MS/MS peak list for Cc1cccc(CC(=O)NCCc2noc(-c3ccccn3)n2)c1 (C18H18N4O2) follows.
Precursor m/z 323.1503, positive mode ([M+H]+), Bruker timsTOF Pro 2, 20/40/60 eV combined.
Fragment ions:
77.0388 4 "C6H5+"
78.0339 38 "C5H4N+"
105.0702 34 "C8H9+"
106.0288 13
162.0666 9 "C8H8N3O+"
173.0825 11 "C9H9N4+"
174.0667 10 "C9H8N3O+"
191.0935 100 "C9H11N4O+"
CCS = 168.8
